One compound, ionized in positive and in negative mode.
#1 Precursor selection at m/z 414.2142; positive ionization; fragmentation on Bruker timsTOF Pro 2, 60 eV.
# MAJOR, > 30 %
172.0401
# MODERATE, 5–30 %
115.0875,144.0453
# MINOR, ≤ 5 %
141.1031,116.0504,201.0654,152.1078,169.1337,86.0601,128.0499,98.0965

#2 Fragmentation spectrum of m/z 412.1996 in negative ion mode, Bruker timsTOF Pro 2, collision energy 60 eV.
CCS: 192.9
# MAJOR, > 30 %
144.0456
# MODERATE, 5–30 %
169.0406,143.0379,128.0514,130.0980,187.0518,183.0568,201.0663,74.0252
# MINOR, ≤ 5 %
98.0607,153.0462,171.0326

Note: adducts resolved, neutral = 413.2069 from 414.2142 as [M+H]+; 413.2069 from 412.1996 as [M-H]-.
- Write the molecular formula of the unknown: C21H27N5O4
- What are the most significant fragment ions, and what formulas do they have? from the [M+H]+ precursor, 172.0401 C10H6NO2+; 144.0453 C9H6NO+; 141.1031 C7H13N2O+; 116.0504 C8H6N+; 115.0875 C5H11N2O+
- Deduced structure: N(CCCN1CCCC(C(N)=O)C1)C(=O)CNC(=O)c1cnc2ccccc2c1O
